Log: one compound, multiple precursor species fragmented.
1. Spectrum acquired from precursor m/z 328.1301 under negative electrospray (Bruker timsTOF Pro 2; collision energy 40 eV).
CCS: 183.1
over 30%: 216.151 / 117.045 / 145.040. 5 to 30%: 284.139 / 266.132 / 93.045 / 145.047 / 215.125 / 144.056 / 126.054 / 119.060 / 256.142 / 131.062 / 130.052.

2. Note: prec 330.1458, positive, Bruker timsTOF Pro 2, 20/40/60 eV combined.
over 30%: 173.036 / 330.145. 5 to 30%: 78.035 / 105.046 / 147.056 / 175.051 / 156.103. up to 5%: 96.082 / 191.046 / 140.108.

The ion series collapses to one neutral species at 329.1374 from 328.1301 as [M-H]-, 329.1385 from 330.1458 as [M+H]+.
Which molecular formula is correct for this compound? C17H19N3O4. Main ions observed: from the [M-H]- precursor, 284.139 C16H18N3O2-, 145.040 C8H5N2O-, 144.056 C8H6N3-, 126.054 C6H8NO2-, 117.045 C7H5N2-. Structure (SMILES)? O=C(O)CCC1CCCN(C(=O)c2cnc3ccccn3c2=O)C1.
